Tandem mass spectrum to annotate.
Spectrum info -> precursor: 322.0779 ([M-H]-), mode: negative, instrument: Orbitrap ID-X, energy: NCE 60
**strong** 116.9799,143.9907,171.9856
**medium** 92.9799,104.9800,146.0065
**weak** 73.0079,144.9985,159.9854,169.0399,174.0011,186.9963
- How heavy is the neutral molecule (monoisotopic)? 323.0859
- Ion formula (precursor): C15H17ClN3OS-
- Major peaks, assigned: 174.0011 C9H4NOS-, 171.9856 C9H2NOS-, 146.0065 C8H4NS-, 144.9985 C8H3NS-, 143.9907 C8H2NS-
- formula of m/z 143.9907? C8H2NS-
- Loss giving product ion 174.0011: C6H13ClN2
- Which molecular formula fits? C15H18ClN3OS
- Ring/double-bond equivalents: 8
- What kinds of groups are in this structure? amide; secondary amine; piperidine; thiophene; aryl chloride
- Structure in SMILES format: s1c(Cl)ccc1-c1c[nH]cc1C(=O)N1CCCC(NC)C1
